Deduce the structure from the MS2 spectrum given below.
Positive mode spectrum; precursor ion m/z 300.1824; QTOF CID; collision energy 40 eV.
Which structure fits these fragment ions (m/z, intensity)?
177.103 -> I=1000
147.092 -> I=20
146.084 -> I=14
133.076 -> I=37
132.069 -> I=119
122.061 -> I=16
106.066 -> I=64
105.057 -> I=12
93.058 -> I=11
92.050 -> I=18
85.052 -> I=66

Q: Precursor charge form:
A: [M+H]+
Q: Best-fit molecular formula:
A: C16H21N5O
Q: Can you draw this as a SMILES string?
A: Cc1cc(NCc2ccc(N3CCOCC3)nc2)nc(C)n1
